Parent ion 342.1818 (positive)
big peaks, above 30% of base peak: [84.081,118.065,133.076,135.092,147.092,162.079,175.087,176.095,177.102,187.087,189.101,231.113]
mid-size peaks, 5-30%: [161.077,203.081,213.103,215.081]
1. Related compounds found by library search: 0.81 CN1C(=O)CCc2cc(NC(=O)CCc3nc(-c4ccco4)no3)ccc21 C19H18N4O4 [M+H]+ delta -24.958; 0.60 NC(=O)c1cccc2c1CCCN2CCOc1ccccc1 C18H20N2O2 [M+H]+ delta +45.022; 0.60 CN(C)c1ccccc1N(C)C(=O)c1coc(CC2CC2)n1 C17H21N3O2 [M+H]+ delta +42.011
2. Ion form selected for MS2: [M+H]+
3. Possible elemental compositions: C19H23N3O3 (+1.7 ppm), C11H28ClN7OS (-5.7 ppm), C13H28ClN3O5 (+8.1 ppm), C12H28N3O6P (+8.7 ppm), C14H21F2N7O (-8.9 ppm); 40 CHNOPSFCl formulas within 10 ppm
4. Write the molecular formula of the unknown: C19H23N3O3
5. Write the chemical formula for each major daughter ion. 189.101 C11H13N2O+, 176.095 C10H12N2O+, 175.087 C10H11N2O+
6. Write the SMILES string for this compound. c12cc(NC(=O)C3CC(=O)N(CC4CC4)C3)ccc1N(C)C(=O)CC2
7. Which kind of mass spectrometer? Bruker timsTOF Pro 2
8. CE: 60 eV
9. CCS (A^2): 193.9
